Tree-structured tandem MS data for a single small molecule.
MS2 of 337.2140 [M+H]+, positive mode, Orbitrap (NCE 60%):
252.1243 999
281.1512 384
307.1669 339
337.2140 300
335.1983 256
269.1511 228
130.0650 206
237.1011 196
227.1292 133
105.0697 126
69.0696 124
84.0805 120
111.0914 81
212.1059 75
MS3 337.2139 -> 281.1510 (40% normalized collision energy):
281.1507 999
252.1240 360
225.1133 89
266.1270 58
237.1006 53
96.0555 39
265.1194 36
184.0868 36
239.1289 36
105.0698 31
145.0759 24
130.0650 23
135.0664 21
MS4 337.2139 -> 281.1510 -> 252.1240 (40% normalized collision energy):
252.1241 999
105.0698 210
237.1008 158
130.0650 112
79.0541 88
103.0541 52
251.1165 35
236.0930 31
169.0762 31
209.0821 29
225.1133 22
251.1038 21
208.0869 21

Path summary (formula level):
C19H25N6+ -(C4H8)-> C15H17N6+ -(CH3N)-> C14H14N5+
Which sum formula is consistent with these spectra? C19H24N6
Best-matching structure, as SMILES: Cc1ccc(Nc2nc(N3CCCCC3)nc3c2cnn3C)c(C)c1
Give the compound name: N-(2,4-dimethylphenyl)-1-methyl-6-(piperidin-1-yl)-1H-pyrazolo[3,4-d]pyrimidin-4-amine
